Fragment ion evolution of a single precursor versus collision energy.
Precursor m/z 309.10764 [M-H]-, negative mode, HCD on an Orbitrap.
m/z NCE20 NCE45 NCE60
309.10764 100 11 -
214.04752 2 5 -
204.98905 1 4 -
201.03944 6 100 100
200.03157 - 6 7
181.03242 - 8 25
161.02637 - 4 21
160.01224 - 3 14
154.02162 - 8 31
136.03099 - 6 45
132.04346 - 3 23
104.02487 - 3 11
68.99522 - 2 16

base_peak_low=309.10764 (C13H12F3N6-); base_peak_high=201.03944 (C7H4F3N4-)
{"fragments": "201.03944 C7H4F3N4-; 181.03242 C7H3F2N4-; 161.02637 C7H2FN4-; 132.04346 C6H4N4-; 68.99522 CF3-", "formula": "C13H13F3N6", "smiles": "Cn1cc(CCNc2nccn3nc(C(F)(F)F)cc23)cn1"}
